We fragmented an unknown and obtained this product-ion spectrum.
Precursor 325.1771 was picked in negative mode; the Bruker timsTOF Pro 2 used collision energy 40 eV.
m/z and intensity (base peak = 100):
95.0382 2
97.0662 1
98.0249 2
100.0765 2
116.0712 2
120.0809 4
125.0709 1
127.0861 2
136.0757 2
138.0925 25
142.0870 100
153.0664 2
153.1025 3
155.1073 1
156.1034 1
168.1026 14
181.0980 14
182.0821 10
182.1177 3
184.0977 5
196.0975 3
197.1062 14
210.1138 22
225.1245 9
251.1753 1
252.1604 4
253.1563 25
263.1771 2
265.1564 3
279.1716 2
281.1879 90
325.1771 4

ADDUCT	[M-H]-
FORMULA	C16H26N2O5
SMILES	CC(C)C(C(=O)O)N1CCC(NC(=O)C2(C)CCOCC2)C1=O
